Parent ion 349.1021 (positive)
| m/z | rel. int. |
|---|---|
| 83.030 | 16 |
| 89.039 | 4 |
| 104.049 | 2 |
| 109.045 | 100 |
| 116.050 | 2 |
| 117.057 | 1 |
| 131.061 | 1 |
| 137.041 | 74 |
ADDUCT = [M+H]+
NEUTRAL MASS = 348.0944
CANDIDATE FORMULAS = C11H17ClN6O5 (-0.2 ppm), C9H19ClF2N6O2S (+0.4 ppm), C17H17FN2O3S (+1.2 ppm); 110 CHNOPSFCl formulas within 10 ppm
FORMULA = C17H17FN2O3S
FRAGMENTS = 109.045 C7H6F+
GROUPS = amide, aniline nitrogen, sulfonamide, benzene ring, aryl fluoride
SMILES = Cc1cc(C(=O)Nc2cccc3c2CCN3S(C)(=O)=O)ccc1F
INSTRUMENT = Bruker timsTOF Pro 2
COLLISION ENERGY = 60 eV
CCS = 185.4
